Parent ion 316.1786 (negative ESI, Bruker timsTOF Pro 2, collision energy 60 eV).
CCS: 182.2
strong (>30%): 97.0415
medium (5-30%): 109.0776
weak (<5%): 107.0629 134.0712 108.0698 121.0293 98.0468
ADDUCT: [M-H]-
NEUTRAL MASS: 317.1852
PRECURSOR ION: C16H22N5O2-
FORMULA: C16H23N5O2
RDBE: 8
GROUPS: amide; piperidine; imidazole
SMILES: N1(C(=O)c2c[nH]c(C(C)C)n2)CCCC(c2noc(CC)n2)C1
